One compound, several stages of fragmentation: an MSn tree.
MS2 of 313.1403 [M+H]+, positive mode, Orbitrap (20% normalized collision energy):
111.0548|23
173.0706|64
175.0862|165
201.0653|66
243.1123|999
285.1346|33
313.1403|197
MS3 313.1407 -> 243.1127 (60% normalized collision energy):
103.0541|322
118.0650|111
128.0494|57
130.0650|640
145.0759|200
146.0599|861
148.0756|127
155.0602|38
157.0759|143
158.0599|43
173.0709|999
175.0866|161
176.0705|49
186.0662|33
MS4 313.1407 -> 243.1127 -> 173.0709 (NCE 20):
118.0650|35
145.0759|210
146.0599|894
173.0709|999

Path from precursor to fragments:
C15H17N6O2+ -(CH2N4)-> C14H15N2O2+ -(C4H6O)-> C10H9N2O+
Question: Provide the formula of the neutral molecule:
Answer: C15H16N6O2
Question: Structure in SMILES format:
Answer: Cc1cc(=O)[nH]c2cc(NC(=O)CCCn3cnnn3)ccc12
